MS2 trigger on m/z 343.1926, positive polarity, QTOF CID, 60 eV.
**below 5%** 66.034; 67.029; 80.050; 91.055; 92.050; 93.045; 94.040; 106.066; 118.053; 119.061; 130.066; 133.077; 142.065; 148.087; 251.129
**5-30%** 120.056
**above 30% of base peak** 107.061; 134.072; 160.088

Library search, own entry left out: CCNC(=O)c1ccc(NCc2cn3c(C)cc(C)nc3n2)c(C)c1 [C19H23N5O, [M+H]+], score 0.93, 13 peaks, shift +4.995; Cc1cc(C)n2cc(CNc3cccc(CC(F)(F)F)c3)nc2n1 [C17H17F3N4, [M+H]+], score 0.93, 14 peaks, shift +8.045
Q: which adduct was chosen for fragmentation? [M+H]+
Which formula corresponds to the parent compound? C22H22N4
Formula, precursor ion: C22H23N4+
Any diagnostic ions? 91.055 = benzyl/tropylium
Give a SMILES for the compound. Cc1cc(C)n2cc(CNc3ccccc3Cc3ccccc3)nc2n1
What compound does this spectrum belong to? 2-benzyl-N-({5,7-dimethylimidazo[1,2-a]pyrimidin-2-yl}methyl)aniline
